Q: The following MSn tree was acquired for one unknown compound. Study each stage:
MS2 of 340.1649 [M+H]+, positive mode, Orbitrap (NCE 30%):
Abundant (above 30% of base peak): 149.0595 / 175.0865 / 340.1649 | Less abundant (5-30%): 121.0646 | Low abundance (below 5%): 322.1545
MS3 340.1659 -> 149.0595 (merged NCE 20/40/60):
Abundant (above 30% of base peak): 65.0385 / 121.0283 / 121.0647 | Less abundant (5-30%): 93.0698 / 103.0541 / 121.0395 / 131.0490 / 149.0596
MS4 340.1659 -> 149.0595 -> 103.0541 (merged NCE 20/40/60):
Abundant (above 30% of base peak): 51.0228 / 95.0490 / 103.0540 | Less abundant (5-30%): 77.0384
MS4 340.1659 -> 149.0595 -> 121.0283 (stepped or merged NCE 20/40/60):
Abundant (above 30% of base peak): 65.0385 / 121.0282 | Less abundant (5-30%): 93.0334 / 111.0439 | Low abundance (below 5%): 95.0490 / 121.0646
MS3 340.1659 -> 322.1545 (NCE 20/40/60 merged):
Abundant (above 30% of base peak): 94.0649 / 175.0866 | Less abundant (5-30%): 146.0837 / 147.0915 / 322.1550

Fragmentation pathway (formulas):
C19H22N3O3+ -(C10H13N3O)-> C9H9O2+ -(CH2O2)-> C8H7+
C19H22N3O3+ -(C10H13N3O)-> C9H9O2+ -(C2H4)-> C7H5O2+
C19H22N3O3+ -(H2O)-> C19H20N3O2+
Deduce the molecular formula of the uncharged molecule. C19H21N3O3
Proposed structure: c1cccc(OCC)c1C(=O)NCCc1nc(-c2ccco2)cn1C
